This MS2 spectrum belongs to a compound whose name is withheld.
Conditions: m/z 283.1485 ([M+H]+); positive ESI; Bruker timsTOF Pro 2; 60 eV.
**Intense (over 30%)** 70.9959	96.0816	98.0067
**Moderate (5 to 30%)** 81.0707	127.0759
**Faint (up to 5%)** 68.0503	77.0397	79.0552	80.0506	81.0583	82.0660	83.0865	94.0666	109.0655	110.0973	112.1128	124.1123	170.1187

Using [M+H]+, the arithmetic 283.1485 - 1.0073 gives 282.1412 Da for M.
formula_candidates=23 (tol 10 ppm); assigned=C14H22N2O2S; error=+3.6 ppm; rdbe=5
Assigned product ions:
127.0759 C7H11O2+, loss of C7H12N2S
109.0655 C7H9O+, loss of C7H14N2OS
98.0067 C4H4NS+, loss of C10H19NO2
96.0816 C6H10N+, loss of C8H13NO2S
81.0707 C6H9+, loss of C8H14N2O2S
79.0552 C6H7+, loss of C8H16N2O2S
68.0503 C4H6N+, loss of C10H17NO2S
Substructure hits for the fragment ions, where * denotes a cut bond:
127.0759 *C(*)(C(=O)OCC)C(C)C
98.0067 *Cc1cscn1
The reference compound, CCOC(=O)C1(C(C)C)CCN(Cc2cscn2)C1, has the formula C14H22N2O2S.
